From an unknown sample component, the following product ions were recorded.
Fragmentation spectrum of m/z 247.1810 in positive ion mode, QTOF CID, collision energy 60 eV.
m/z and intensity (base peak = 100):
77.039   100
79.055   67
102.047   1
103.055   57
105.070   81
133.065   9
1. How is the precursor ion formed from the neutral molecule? [M+H]+
2. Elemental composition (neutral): C15H22N2O
3. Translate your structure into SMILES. CNCC1CCN(C(=O)c2ccc(C)cc2C)C1
